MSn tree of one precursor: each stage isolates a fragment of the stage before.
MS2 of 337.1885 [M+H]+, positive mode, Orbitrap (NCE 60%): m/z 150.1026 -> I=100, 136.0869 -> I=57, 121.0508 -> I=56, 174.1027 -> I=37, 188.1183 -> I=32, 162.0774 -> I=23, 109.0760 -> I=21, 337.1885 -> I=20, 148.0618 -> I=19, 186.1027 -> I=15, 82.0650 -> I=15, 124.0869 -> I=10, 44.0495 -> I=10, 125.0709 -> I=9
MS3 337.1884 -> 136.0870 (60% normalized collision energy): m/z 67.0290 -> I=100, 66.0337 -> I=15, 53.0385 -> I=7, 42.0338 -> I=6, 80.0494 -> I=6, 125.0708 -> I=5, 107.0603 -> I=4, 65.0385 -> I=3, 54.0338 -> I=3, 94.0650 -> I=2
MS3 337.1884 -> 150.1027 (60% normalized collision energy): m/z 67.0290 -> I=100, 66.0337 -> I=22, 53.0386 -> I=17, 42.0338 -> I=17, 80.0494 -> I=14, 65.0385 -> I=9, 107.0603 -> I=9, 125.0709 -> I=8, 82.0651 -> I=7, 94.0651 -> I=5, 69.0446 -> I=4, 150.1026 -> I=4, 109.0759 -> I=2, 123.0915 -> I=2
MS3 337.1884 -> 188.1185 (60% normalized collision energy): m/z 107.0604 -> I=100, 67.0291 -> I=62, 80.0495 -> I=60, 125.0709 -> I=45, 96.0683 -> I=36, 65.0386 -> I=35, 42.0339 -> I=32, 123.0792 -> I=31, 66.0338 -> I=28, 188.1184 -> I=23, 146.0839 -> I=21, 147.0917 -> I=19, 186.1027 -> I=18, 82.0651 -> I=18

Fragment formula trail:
C17H21N8+ -(C10H11N5)-> C7H10N3+
C17H21N8+ -(C9H9N5)-> C8H12N3+
C17H21N8+ -(C6H7N5)-> C11H14N3+
1. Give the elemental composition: C17H20N8
2. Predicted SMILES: Cc1cc(C)nc(N2CC3CN(c4ccc5nncn5n4)CC3C2)n1
